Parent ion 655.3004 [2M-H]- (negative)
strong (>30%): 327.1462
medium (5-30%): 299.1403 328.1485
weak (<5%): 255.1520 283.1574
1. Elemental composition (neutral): C17H20N4O3
2. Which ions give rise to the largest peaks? 327.1462 C17H19N4O3-
3. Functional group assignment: carboxylic acid; amide; benzene ring; piperidine
4. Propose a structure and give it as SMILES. O=C(O)CCC1CCCN(C(=O)c2ccc(-n3ccnn3)cc2)C1
5. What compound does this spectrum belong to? 3-{1-[4-(1H-1,2,3-triazol-1-yl)benzoyl]piperidin-3-yl}propanoic acid
6. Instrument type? Bruker timsTOF Pro 2
7. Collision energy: 40 eV
8. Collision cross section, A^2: 245.7
